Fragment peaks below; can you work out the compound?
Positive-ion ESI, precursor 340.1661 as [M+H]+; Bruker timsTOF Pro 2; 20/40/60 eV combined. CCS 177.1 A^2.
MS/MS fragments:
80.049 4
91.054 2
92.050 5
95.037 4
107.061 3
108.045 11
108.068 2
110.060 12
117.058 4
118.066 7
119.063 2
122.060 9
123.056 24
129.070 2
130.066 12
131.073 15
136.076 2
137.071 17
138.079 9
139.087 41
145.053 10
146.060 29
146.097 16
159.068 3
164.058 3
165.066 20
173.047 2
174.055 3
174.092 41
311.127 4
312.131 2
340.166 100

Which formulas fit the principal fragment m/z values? 174.092 C11H12NO+, 165.066 C8H9N2O2+, 146.060 C9H8NO+, 139.087 C7H11N2O+, 123.056 C6H7N2O+
Provide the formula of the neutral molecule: C19H21N3O3
Connectivity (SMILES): CCOc1cccc2[nH]cc(CC(=O)NCc3ccncc3OC)c12
